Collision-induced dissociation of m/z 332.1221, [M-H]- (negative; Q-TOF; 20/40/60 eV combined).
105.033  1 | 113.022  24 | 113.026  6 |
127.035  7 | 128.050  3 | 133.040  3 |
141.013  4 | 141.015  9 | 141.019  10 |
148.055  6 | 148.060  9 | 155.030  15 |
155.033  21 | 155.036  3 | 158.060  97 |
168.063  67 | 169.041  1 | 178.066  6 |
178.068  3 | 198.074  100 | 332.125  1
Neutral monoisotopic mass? 333.1289. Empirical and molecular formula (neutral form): C17H17F2N3O2. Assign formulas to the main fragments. 198.074 C10H10F2NO-; 168.063 C9H8F2N-; 158.060 C10H8NO-; 155.033 C8H5F2O-; 113.022 C6H3F2-. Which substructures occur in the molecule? urea, benzene ring, pyridine, morpholine, aryl fluoride. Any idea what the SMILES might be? O=C(NCc1cccnc1)N1CCOC(c2ccc(F)c(F)c2)C1. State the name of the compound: 2-(3,4-difluorophenyl)-N-[(pyridin-3-yl)methyl]morpholine-4-carboxamide.
